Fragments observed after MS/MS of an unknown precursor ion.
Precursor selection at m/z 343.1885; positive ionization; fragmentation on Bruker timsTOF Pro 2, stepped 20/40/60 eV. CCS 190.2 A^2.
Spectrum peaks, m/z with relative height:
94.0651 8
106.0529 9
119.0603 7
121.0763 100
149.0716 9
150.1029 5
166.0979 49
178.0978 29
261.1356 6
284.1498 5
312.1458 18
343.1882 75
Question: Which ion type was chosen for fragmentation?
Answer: [M+H]+
Question: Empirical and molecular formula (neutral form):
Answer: C17H22N6O2
Question: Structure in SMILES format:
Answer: CN(C)c1ccnc(C(=O)NC2CC(=O)N(C)C2c2ccnn2C)c1
Question: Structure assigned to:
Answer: 4-(dimethylamino)-N-[(2R,3R)-1-methyl-2-(1-methyl-1H-pyrazol-5-yl)-5-oxopyrrolidin-3-yl]pyridine-2-carboxamide
